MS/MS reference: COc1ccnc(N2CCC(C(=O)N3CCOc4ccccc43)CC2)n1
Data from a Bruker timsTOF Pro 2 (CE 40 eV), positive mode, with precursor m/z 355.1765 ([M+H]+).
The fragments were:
Peak|ProductMz|int|annotation
1|230.118|3|C14H16NO2+
2|220.109|43|C11H14N3O2+
3|202.098|5|C11H12N3O+
4|192.114|100|C10H14N3O+
5|191.105|5|
6|190.098|7|C10H12N3O+
7|176.083|4|C9H10N3O+
8|164.083|31|C8H10N3O+
9|138.067|86|C6H8N3O+
10|126.067|2|C5H8N3O+
11|123.092|3|C7H11N2+
12|109.040|9|C5H5N2O+
